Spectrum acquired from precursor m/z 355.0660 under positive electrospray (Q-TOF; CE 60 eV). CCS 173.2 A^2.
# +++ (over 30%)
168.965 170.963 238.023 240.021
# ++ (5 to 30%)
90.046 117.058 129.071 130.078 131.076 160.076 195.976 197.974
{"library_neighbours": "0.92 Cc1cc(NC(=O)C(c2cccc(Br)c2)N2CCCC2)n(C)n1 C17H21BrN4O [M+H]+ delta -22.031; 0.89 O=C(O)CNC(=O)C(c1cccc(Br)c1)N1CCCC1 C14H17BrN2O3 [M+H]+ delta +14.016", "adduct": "[M+H]+", "neutral_mass": "354.0579", "formula": "C15H19BrN2O3", "fragments": "238.023 C11H13BrN+, 195.976 C8H7BrN+, 168.965 C7H6Br+", "smiles": "C(=O)(C(c1cccc(Br)c1)N1CCCC1)N(C)CC(=O)O"}
